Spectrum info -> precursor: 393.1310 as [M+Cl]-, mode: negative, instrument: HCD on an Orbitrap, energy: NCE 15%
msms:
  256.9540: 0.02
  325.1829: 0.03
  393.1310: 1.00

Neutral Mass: 358.1617
Candidate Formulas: C16H21F3N4O2 (-0.2 ppm), C15H32Cl2N2OS (+1.0 ppm), C10H23FN6O7 (+1.0 ppm), C21H26O3S (+3.7 ppm), C12H23N8O3P (-4.1 ppm); 36 CHNOPSFCl formulas within 5 ppm
Formula: C16H21F3N4O2
